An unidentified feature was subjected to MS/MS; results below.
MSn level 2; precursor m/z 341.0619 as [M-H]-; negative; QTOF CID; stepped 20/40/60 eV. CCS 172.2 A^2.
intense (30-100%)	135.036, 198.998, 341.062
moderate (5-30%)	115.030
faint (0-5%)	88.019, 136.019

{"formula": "C14H15FN2O5S", "smiles": "N#Cc1ccc(S(=O)(=O)NCC2(C(=O)O)CCOCC2)cc1F"}
